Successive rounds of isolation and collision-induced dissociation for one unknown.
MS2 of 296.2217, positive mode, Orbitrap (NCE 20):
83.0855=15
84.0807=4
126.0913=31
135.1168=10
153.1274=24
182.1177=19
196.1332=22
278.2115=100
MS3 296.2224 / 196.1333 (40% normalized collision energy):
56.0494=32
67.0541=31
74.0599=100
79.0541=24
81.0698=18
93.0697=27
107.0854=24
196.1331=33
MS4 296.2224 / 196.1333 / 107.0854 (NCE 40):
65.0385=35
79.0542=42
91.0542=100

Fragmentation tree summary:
C17H30NO3+, minus C6H12O gives C11H18NO2+, minus C3H7NO2 gives C8H11+
Question: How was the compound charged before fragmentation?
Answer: [M+H]+
Question: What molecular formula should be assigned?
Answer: C17H29NO3
Question: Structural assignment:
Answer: CC(O)(CC(=O)NC1CCOC2(CCCCC2)C1)C1CC1
